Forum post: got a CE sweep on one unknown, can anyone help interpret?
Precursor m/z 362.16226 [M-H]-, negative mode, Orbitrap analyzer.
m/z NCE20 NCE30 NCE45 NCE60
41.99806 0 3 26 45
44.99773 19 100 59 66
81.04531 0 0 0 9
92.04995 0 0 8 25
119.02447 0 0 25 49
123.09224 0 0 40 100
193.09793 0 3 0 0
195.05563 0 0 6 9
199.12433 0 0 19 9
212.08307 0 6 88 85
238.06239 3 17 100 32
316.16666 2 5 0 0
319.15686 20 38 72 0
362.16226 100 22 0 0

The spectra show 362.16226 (C20H20N5O2-) as the strongest signal at low energy, with 123.09224 (C7H11N2-) taking its place at high energy.
{"fragments": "238.06239 C13H8N3O2-; 212.08307 C12H10N3O-; 123.09224 C7H11N2-; 119.02447 C6H3N2O-; 92.04995 C6H6N-; 41.99806 CNO-", "formula": "C20H21N5O2", "smiles": "CC(C)(C)c1cc(C(=O)Nc2cccc(C(=O)Nc3ccncc3)c2)n[nH]1"}
